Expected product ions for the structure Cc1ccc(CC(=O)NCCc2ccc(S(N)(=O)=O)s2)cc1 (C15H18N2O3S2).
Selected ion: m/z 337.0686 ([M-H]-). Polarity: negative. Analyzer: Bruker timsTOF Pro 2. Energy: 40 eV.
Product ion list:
61.9706 81 NOS-
63.9612 28 O2S-
77.9656 656 NO2S-
78.9737 56 HNO2S-
79.9813 999 H2NO2S-
94.9959 181 C5H3S-
97.0112 25 C5H5S-
113.0055 20
174.9759 31 C5H5NO2S2-
175.9842 138 C5H6NO2S2-
187.9842 230 C6H6NO2S2-
230.9917 104
256.0802 132 C15H14NOS-
CCS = 173.1
